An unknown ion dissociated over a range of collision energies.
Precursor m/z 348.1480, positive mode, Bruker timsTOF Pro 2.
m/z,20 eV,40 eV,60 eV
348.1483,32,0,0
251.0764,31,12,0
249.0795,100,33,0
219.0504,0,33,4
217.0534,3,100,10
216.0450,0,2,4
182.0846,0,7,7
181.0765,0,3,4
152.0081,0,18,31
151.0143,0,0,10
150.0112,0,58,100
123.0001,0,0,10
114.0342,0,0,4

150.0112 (C8H5ClN+) becomes the base peak at high energy, while 249.0795 (C13H14ClN2O+) holds that role at low energy.
Q: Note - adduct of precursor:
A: [M+H]+
Q: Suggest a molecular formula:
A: C18H22ClN3O2
Q: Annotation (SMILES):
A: C1(OC)CC(C(=O)N2CCCC2)N(Cc2ccc(Cl)cc2C#N)C1
